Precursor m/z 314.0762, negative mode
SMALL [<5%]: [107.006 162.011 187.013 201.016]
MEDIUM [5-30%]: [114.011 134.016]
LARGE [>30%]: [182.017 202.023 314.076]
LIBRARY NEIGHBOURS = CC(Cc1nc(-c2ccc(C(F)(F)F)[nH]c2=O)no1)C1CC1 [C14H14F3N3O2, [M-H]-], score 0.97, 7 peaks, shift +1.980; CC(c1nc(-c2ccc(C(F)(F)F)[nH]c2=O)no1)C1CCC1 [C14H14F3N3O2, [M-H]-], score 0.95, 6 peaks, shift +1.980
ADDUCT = [M-H]-
FORMULA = C13H12F3N3O3
FRAGMENTS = 202.023 C7H3F3N3O-; 182.017 C7H2F2N3O-
SMILES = O=c1[nH]c(C(F)(F)F)ccc1-c1noc(CC2CCOC2)n1
NAME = 3-{5-[(oxolan-3-yl)methyl]-1,2,4-oxadiazol-3-yl}-6-(trifluoromethyl)-1,2-dihydropyridin-2-one
INSTRUMENT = Bruker timsTOF Pro 2
COLLISION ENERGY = stepped 20/40/60 eV
CCS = 168.3
